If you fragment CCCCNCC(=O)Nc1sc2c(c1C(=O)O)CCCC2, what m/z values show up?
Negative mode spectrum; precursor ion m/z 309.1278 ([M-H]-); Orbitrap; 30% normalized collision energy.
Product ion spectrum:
265.138|999 C14H21N2OS-; 309.128|273 C15H21N2O3S-; 130.087|134; 152.053|96 C8H10NS-; 196.044|76 C9H10NO2S-
